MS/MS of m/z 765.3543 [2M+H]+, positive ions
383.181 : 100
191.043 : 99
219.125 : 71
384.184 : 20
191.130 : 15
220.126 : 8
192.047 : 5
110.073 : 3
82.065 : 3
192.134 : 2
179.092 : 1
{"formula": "C17H21F3N6O", "smiles": "O=C(c1cnn(CCC(F)(F)F)c1)N1CCC(c2nncn2C2CC2)CC1", "name": "4-(4-cyclopropyl-4H-1,2,4-triazol-3-yl)-1-[1-(3,3,3-trifluoropropyl)-1H-pyrazole-4-carbonyl]piperidine", "instrument": "Bruker timsTOF Pro 2", "collision_energy": "60 eV", "ccs": "260.3"}
